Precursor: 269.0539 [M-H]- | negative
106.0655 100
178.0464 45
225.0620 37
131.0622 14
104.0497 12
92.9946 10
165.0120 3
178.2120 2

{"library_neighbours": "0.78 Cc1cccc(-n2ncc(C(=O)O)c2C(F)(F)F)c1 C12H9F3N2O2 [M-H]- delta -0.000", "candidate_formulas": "C12H9F3N2O2 (-1.6 ppm), C15H8F2N2O (+2.6 ppm), C8H14O10 (+9.2 ppm); 36 CHNOPSFCl formulas within 10 ppm", "formula": "C12H9F3N2O2", "precursor_ion": "C12H8F3N2O2-", "smiles": "Cc1ccc(-n2ncc(C(=O)O)c2C(F)(F)F)cc1", "name": "1-(4-methylphenyl)-5-(trifluoromethyl)-1H-pyrazole-4-carboxylic acid", "instrument": "Bruker timsTOF Pro 2", "collision_energy": "40 eV", "ccs": "240.1"}
